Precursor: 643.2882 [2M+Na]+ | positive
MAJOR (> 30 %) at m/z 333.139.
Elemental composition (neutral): C16H20F2N2O2. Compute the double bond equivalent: 7. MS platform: Bruker timsTOF Pro 2. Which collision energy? 20/40/60 eV combined. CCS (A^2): 248.2.
